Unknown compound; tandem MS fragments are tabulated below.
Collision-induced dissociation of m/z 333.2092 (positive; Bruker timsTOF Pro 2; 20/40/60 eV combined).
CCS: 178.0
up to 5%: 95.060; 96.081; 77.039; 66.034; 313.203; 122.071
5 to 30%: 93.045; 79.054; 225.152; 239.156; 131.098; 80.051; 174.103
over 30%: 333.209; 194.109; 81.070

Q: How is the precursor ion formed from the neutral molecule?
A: [M+H]+
Q: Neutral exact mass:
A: 332.2012
Q: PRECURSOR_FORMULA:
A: C18H26FN4O+
Q: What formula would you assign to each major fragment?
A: 194.109 C10H13FN3+, 93.045 C5H5N2+, 81.070 C6H9+
Q: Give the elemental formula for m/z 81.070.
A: C6H9+
Q: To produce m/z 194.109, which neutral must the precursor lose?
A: C8H13NO
Q: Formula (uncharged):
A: C18H25FN4O
Q: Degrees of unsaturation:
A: 8
Q: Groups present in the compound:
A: amide, tertiary amine, pyrrolidine, pyrimidine
Q: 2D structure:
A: CN(CC1CC(F)CN1Cc1cncnc1)C(=O)C1CC=CCC1
